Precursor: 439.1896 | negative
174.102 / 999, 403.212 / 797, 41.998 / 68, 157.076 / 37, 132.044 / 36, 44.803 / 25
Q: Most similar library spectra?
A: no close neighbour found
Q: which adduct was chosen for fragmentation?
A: [M+Cl]-
Q: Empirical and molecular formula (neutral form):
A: C24H28N4O2
Q: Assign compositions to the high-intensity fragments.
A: 403.212 C24H27N4O2-; 174.102 C10H12N3-; 41.998 CNO-
Q: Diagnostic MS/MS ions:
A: 41.998 = cyanate
Q: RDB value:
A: 13
Q: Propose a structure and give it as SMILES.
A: N(CCCc1nc2ccccc2[nH]1)C(=O)C(CC(C)C)N1Cc2ccccc2C1=O
Q: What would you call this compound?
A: N-[3-(1H-benzimidazol-2-yl)propyl]-4-methyl-2-(1-oxo-1,3-dihydro-2H-isoindol-2-yl)pentanamide
Q: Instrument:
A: Orbitrap ID-X
Q: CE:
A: stepped or merged NCE 15/20/60
